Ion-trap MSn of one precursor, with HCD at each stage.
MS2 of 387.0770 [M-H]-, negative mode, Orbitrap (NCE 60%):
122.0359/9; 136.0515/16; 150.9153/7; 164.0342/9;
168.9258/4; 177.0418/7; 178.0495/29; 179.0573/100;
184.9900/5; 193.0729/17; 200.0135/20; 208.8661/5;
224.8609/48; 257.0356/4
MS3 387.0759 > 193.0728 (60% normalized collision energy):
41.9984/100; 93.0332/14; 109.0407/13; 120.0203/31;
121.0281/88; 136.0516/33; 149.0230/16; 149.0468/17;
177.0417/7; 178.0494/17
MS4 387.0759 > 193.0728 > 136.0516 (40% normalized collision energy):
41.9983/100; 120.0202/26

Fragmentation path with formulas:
C17H15N4O5S- -(C9H6O3S)-> C8H9N4O2- -(C2H3NO)-> C6H6N3O-
{"formula": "C17H16N4O5S", "smiles": "Cn1c(=O)c2c(nc(S(C)(=O)=O)n2C)n(CC#Cc2cccc(O)c2)c1=O"}
